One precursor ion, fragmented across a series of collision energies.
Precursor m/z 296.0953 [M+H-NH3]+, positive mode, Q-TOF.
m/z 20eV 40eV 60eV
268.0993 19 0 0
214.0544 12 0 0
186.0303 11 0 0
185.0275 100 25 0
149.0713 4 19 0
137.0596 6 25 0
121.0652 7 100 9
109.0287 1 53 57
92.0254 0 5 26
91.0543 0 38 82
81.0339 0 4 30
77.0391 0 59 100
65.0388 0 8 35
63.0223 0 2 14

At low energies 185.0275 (C8H9O3S+) dominates the spectrum; 77.0391 (C6H5+) does so at high energies.
formula	C14H20N2O4S
name	1-(4-ethoxybenzenesulfonyl)piperidine-4-carboxamide
smiles	CCOc1ccc(S(=O)(=O)N2CCC(C(N)=O)CC2)cc1
